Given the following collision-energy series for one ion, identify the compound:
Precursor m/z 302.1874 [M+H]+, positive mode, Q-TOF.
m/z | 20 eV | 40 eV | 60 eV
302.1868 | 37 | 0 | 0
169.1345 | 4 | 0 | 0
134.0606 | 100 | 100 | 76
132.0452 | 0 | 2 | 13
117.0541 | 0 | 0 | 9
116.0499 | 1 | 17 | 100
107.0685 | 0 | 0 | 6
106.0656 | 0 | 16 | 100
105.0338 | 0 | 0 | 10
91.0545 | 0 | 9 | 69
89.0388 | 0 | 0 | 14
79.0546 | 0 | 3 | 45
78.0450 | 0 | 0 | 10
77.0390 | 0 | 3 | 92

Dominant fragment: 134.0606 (C8H8NO+) at low energy, 116.0499 (C8H6N+) at high energy.
{"formula": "C17H23N3O2", "smiles": "CNc1ccccc1C(=O)N1CCCN(C(=O)C2CC2)CC1"}
